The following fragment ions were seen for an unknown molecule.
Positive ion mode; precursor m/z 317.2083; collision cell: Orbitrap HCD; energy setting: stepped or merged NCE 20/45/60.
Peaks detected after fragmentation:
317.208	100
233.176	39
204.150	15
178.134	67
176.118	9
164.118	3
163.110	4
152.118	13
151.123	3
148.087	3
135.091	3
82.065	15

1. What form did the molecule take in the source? [M+H]+
2. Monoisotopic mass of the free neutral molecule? 316.2012
3. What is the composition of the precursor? C16H25N6O+
4. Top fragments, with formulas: 233.176 C13H21N4+, 204.150 C12H18N3+, 178.134 C10H16N3+
5. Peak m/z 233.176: C13H21N4+
6. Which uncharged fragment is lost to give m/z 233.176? C3H4N2O
7. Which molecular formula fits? C16H24N6O
8. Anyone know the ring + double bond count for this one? 8
9. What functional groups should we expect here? tertiary amine; aniline nitrogen; piperazine; pyrimidine
10. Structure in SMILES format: C(c1nnc(C)o1)N1CCN(c2nc(C)nc(C)c2CC)CC1
